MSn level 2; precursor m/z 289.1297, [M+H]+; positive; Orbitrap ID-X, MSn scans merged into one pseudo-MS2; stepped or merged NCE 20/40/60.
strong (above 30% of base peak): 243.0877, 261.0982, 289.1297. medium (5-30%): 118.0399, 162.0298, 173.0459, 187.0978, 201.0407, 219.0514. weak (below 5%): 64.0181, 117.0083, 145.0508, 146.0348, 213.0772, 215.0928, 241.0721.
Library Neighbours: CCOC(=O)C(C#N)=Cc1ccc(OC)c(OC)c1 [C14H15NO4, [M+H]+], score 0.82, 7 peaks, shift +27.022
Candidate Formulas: C13H24Cl2F2 (+0.4 ppm), C14H16N4O3 (+0.6 ppm), C7H22ClN6O2P (-2.1 ppm), C11H20ClF3N2O (+2.8 ppm), C10H20F3N2O2P (+3.4 ppm); 14 CHNOPSFCl formulas within 5 ppm
Formula: C14H16N4O3
Name: piromidic acid
Smiles: CCn1cc(C(=O)O)c(=O)c2cnc(N3CCCC3)nc21
